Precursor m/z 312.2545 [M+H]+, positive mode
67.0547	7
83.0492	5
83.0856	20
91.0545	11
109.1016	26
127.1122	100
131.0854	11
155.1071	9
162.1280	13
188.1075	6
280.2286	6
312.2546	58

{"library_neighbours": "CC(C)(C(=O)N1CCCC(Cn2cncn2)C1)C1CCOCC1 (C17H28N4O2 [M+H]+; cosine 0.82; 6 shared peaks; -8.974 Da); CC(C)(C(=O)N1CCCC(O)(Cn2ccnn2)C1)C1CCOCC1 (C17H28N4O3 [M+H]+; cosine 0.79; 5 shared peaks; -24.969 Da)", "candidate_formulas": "C18H33NO3 (+3.8 ppm), C16H30FN5 (-4.2 ppm), C13H31F2N5O (-7.9 ppm), C11H30FN7O2 (+8.7 ppm)", "formula": "C18H33NO3", "smiles": "COCCC1CCCCN(C(=O)C(C)(C)C2CCOCC2)C1", "instrument": "Bruker timsTOF Pro 2", "collision_energy": "stepped 20/40/60 eV", "ccs": "175.1"}
